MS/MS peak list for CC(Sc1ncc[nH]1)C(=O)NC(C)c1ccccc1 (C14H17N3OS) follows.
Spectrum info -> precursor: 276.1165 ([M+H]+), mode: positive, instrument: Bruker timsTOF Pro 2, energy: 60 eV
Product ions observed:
68.049 6 C4H6N+
69.045 21 C3H5N2+
71.990 3 C2H2NS+
74.006 4 C2H4NS+
77.038 77 C6H5+
79.054 54 C6H7+
93.045 10
99.001 6 C3H3N2S+
100.009 9 C3H4N2S+
100.022 2 C4H6NS+
101.017 27 C3H5N2S+
103.054 48 C8H7+
105.070 100 C8H9+
127.033 28 C5H7N2S+
CCS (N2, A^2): 167.1
